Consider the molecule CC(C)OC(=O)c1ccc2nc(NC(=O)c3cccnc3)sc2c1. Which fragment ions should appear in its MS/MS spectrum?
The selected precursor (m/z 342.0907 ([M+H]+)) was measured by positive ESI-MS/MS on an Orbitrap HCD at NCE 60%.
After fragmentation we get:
                 m/z    интенсивность [%]            отнесение
             51.0228                    3
             53.0384                    2
             78.0336                   45               C5H4N+
             80.0492                  100               C5H6N+
             96.0441                   17
            106.0285                   79              C6H4NO+
            177.0116                    5            C8H5N2OS+
            211.0324                    4
            221.0016                    7           C9H5N2O3S+
            257.0379                    4
            282.0335                    3          C14H8N3O2S+
            283.0174                   16          C14H7N2O3S+
            300.0438                   10         C14H10N3O3S+
